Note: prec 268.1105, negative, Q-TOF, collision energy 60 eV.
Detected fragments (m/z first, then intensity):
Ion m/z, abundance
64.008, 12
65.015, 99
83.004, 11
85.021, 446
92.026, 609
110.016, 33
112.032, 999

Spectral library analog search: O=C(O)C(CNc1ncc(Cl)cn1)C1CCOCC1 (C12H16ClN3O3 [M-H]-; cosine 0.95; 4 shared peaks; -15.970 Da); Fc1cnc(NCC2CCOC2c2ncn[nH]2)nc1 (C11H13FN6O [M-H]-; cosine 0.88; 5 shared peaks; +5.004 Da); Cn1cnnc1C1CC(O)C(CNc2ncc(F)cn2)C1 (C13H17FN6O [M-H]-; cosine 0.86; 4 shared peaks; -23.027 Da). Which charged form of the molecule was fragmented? [M-H]-. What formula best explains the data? C12H16FN3O3. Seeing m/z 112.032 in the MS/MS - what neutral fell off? C8H12O3. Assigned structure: O=C(O)C(CNc1ncc(F)cn1)C1CCOCC1. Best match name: 3-[(5-fluoropyrimidin-2-yl)amino]-2-(oxan-4-yl)propanoic acid.
